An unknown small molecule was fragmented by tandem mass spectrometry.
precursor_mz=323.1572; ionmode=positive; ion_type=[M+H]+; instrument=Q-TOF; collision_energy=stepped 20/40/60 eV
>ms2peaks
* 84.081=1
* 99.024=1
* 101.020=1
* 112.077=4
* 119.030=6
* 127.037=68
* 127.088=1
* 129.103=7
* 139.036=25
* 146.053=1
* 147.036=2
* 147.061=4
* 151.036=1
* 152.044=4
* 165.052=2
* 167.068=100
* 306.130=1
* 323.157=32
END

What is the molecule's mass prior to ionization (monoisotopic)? 322.1493. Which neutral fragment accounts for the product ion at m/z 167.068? C7H12N2O2. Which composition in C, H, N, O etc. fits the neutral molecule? C17H20F2N2O2. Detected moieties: amide, benzene ring, pyrrolidine, aryl fluoride. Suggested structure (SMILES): CC1CN(C(=O)C2(c3ccc(F)cc3F)CCC2)CC1C(N)=O. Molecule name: (3S,4S)-1-[1-(2,4-difluorophenyl)cyclobutanecarbonyl]-4-methylpyrrolidine-3-carboxamide.
